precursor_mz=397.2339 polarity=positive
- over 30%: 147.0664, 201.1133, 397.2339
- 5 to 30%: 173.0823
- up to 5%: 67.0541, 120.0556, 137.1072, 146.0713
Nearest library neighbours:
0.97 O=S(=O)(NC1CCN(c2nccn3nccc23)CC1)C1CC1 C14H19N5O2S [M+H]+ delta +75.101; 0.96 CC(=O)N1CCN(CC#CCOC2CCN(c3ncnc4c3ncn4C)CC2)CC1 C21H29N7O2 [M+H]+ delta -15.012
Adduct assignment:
[M+H]+
Formula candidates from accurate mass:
C26H30F2O (+0.4 ppm), C21H28N6O2 (-1.9 ppm), C14H33N6O5P (+4.1 ppm); 32 CHNOPSFCl formulas within 5 ppm
Assigned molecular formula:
C21H28N6O2
Annotate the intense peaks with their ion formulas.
201.1133 C11H13N4+, 173.0823 C9H9N4+, 147.0664 C7H7N4+
Annotated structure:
CC(=O)N1CCN(CC#CCOC2CCN(c3nccn4nccc34)CC2)CC1
Instrument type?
Orbitrap ID-X
Energy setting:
merged NCE 20/45/60
